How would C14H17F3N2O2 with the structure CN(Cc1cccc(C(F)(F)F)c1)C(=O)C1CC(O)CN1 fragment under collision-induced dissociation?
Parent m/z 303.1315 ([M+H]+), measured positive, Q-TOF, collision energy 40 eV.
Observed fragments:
**tall, > 30 %** 86.061, 159.042
**medium, 5–30 %** 68.050, 190.084
Collision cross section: 168.1
